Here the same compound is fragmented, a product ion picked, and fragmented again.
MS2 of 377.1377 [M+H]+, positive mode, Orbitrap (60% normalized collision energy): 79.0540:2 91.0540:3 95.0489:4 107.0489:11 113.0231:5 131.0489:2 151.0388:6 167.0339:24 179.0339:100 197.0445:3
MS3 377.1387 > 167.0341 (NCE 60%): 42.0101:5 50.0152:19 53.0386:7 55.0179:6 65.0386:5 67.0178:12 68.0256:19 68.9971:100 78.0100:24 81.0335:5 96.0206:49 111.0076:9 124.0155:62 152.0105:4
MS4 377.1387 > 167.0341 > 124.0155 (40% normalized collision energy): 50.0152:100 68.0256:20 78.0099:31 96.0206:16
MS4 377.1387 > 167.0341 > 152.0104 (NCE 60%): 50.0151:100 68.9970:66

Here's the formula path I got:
C23H21O5+ -(C15H14O)-> C8H7O4+ -(C2H3O)-> C6H4O3+
C23H21O5+ -(C15H14O)-> C8H7O4+ -(CH3)-> C7H4O4+
{"formula": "C23H20O5", "smiles": "COc1cc(O)c(Cc2ccccc2O)c(O)c1C(=O)C=Cc1ccccc1"}
